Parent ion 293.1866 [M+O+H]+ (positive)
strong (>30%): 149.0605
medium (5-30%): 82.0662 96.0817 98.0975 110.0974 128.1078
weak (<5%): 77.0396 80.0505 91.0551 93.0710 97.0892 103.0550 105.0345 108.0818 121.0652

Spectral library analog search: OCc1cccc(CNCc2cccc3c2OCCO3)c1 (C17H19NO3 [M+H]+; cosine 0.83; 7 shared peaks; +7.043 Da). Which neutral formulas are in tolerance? C13H25FN2O3 (-1.9 ppm), C16H24N2O2 (+2.3 ppm), C15H29ClO2 (-4.3 ppm), C9H21FN8O (+7.9 ppm), C13H28N2O2S (-9.9 ppm); 8 CHNOPSFCl formulas within 10 ppm. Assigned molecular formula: C16H24N2O2. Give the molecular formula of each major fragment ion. 149.0605 C9H9O2+, 110.0974 C7H12N+, 105.0345 C7H5O+, 98.0975 C6H12N+, 97.0892 C6H11N+, 96.0817 C6H10N+, 93.0710 C7H9+, 82.0662 C5H8N+. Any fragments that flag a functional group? 91.0551 = benzyl/tropylium, 77.0396 = phenyl. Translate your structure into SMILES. O1CCOc2cccc(CNCC3CCN(CC)C3)c21. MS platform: Bruker timsTOF Pro 2. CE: 40 eV. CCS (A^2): 166.1.
